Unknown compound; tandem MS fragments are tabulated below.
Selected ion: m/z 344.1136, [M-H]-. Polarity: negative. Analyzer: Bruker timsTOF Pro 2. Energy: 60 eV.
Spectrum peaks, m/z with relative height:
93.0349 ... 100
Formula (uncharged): C18H19NO6. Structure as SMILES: O=C(O)CC1CN(C(=O)c2occc2COc2ccccc2)CCO1.
